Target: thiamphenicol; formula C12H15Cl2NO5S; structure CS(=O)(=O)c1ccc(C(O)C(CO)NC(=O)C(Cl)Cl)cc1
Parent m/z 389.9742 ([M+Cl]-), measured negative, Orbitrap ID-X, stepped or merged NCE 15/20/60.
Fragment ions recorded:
above 30% of base peak: 353.996 [C12H14Cl2NO5S-]
5-30%: 78.985 [CH3O2S-], 119.050 [C8H7O-], 168.996 [C7H5O3S-], 185.027 [C8H9O3S-], 270.043 [C11H12NO5S-], 290.025 [C11H13ClNO4S-]
below 5%: 41.998 [CNO-], 63.962 [O2S-], 155.016 [C7H7O2S-], 227.038 [C10H11O4S-], 240.033 [C10H10NO4S-]
